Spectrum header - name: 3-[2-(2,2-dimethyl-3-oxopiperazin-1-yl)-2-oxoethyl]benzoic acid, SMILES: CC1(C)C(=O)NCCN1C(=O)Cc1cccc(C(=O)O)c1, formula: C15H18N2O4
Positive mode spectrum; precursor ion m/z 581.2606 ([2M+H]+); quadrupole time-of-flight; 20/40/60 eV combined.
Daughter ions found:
| m/z | rel. int. |
|---|---|
| 101.1066 | 60 |
| 129.1010 | 101 |
| 206.0824 | 397 |
| 212.0699 | 32 |
| 248.0940 | 35 |
| 263.1395 | 393 |
| 273.1239 | 67 |
| 291.1341 | 999 |
CCS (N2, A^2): 231.4
